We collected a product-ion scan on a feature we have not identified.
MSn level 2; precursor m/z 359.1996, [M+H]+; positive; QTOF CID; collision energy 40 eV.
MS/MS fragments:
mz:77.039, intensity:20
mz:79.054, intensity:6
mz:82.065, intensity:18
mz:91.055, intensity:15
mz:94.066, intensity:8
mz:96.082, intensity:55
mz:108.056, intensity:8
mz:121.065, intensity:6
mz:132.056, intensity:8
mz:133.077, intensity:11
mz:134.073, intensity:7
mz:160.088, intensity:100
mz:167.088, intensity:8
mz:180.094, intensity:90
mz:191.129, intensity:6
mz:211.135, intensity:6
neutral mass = 358.1917
formula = C18H23FN6O
smiles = C#CCCC1(CCC(=O)N(C)CC2CC(F)CN2c2ccncn2)N=N1
